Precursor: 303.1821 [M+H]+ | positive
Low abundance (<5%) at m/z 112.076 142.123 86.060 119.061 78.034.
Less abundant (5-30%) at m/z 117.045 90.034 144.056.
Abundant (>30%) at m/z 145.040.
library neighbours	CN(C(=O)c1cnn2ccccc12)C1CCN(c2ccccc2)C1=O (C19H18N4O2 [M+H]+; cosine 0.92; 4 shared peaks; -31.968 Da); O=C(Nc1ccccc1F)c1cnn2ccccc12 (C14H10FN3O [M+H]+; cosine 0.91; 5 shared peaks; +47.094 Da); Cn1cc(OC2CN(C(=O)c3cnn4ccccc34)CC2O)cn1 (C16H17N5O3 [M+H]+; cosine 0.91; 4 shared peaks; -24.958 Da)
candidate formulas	C16H22N4O2 (+1.8 ppm), C13H23FN4O3 (-2.0 ppm), C14H27N2O3P (-3.7 ppm), C13H26N4O2S (-9.3 ppm); 16 CHNOPSFCl formulas within 10 ppm
formula	C16H22N4O2
fragments	145.040 C8H5N2O+; 144.056 C8H6N3+; 117.045 C7H5N2+
smiles	c12ccccn1ncc2C(=O)NC(C)(C)CN1CCOCC1
instrument	Bruker timsTOF Pro 2
collision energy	60 eV
ccs	172.0
